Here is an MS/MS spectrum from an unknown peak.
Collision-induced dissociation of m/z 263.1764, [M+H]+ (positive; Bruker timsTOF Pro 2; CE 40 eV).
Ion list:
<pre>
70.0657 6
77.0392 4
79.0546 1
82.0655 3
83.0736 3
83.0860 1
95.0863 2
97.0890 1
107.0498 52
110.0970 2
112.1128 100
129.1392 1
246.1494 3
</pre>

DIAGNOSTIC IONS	77.0392 = phenyl
FORMULA	C15H22N2O2
GROUPS	amide, phenol, secondary amine, benzene ring, piperidine
SMILES	CC1CCNC(C)C1NC(=O)Cc1cccc(O)c1
